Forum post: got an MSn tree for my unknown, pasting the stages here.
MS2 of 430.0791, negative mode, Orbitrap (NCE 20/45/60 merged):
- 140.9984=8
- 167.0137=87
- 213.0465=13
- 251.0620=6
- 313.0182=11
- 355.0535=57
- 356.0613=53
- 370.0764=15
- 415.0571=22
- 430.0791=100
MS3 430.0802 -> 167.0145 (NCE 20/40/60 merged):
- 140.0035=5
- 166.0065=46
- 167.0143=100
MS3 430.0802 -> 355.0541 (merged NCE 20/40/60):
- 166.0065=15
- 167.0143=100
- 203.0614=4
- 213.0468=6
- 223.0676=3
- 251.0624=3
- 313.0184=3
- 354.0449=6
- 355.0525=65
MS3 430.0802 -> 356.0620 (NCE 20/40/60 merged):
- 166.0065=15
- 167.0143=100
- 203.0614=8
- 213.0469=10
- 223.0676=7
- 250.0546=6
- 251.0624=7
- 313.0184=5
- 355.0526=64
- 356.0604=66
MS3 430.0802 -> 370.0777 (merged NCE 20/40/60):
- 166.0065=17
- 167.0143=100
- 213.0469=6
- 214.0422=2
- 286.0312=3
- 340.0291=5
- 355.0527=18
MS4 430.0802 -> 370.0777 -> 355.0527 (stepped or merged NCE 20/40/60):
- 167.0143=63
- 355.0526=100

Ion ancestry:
C21H18ClFN3O2S- -(C3H3FO)-> C18H15ClN3OS-
C21H18ClFN3O2S- -(C2HFO)-> C19H17ClN3OS- -(CH3)-> C18H14ClN3OS-
adduct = [M-H]-
formula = C21H19ClFN3O2S
smiles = COc1ccc(Nc2c(C(=O)N3CCSCC3)cnc3ccc(F)cc23)cc1Cl
